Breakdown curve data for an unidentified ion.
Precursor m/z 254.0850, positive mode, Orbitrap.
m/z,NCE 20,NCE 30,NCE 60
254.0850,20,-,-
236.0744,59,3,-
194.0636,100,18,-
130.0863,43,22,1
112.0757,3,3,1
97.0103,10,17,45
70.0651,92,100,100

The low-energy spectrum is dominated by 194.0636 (C10H12NOS+), the high-energy spectrum by 70.0651 (C4H8N+).
{"adduct": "[M+H]+", "formula": "C12H15NO3S", "smiles": "O=C(O)CC1CCCN1C(=O)Cc1ccsc1"}
